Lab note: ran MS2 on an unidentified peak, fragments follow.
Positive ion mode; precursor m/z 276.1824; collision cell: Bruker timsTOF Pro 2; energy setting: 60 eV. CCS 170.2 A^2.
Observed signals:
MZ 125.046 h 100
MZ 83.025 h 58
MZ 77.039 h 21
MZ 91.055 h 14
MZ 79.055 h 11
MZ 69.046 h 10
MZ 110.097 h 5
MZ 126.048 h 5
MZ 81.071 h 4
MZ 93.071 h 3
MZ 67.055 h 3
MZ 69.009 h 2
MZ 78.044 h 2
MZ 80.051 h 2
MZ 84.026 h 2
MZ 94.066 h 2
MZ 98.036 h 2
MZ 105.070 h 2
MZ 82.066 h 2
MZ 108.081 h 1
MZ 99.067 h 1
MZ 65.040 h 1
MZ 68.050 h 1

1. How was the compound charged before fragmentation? [M+H]+
2. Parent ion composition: C14H22N5O+
3. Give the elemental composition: C14H21N5O
4. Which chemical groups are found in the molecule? urea; pyrrolidine
5. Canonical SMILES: Cn1nncc1NC(=O)N1CC(C2CC2)CC1C1CC1
